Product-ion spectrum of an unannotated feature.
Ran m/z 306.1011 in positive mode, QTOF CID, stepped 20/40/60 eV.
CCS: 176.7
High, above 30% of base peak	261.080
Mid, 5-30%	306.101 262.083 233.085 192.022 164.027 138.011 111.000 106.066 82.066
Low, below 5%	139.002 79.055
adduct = [M+H]+
formula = C15H16ClN3O2
smiles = NC(=O)C1CCCN1Cc1cc(-c2ccc(Cl)cc2)no1
